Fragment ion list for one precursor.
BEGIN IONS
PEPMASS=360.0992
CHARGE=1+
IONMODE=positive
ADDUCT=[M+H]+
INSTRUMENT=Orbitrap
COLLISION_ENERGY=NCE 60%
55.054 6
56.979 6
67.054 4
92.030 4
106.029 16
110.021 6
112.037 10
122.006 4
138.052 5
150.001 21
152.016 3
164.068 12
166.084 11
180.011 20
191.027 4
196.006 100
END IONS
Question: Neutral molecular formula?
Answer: C15H16F3N3O2S
Question: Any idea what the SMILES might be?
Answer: s1cc(C(=O)NCC2CCN(CC(F)(F)F)C2)nc1-c1ccoc1
Question: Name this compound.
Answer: 2-(furan-3-yl)-N-{[1-(2,2,2-trifluoroethyl)pyrrolidin-3-yl]methyl}-1,3-thiazole-4-carboxamide
